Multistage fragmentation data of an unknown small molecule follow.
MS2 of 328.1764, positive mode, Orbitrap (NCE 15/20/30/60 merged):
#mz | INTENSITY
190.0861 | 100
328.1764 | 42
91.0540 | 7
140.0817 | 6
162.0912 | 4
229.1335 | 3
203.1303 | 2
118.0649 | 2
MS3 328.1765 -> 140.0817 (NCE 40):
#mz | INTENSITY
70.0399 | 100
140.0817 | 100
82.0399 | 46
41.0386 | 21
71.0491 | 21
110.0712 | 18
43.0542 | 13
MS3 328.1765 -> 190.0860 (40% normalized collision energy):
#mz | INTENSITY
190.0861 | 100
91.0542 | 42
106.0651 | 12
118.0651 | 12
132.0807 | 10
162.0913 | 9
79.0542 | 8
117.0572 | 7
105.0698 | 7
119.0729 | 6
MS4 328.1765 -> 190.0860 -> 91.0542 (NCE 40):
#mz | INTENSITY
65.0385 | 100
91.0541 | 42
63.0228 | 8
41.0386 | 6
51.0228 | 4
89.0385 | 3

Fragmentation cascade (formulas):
C17H22N5O2+ -(C6H10N4)-> C11H12NO2+
What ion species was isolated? [M+H]+
What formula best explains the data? C17H21N5O2
Connectivity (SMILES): O=C(c1ccc(N2CCOCC2)cc1)N1CC(Cn2ccnn2)C1
